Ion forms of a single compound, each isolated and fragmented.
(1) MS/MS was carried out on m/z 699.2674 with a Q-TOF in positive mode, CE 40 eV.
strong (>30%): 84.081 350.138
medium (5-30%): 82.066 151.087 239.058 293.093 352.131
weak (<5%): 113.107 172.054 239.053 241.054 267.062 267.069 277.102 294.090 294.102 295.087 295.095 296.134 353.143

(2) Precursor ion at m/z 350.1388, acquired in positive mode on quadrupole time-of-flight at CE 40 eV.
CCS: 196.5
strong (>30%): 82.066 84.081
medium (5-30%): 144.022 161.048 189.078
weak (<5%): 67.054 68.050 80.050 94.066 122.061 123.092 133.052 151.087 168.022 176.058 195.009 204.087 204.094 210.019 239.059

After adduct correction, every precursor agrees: 349.1301 from 699.2674 as [2M+H]+, 349.1315 from 350.1388 as [M+H]+.
{"formula": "C16H20ClN5O2", "fragments": "from the [M+H]+ precursor, 168.022 C8H7ClNO+, 144.022 C6H7ClNO+, 84.081 C5H10N+, 82.066 C5H8N+, 67.054 C5H7+", "smiles": "CCOc1c(Cl)cccc1NC(=O)c1cn(C2CCNCC2)nn1"}
